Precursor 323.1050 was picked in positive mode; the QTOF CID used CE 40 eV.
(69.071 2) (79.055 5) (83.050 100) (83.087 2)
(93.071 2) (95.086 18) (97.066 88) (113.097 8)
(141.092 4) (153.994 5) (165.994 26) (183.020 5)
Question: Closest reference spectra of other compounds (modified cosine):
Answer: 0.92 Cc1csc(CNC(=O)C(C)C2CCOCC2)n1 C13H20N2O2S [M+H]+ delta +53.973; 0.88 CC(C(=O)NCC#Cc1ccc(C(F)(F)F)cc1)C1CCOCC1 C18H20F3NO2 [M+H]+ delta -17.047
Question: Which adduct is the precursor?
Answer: [M+H]+
Question: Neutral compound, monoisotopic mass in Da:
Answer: 322.0963
Question: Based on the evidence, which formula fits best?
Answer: C13H17F3N2O2S
Question: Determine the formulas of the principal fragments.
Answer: 165.994 C5H3F3NS+; 97.066 C6H9O+; 83.050 C5H7O+
Question: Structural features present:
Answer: amide, thiazole, trifluoromethyl
Question: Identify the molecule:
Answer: 2-(oxan-4-yl)-N-{[4-(trifluoromethyl)-1,3-thiazol-2-yl]methyl}propanamide
Question: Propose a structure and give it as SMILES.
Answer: FC(F)(F)c1csc(CNC(=O)C(C)C2CCOCC2)n1
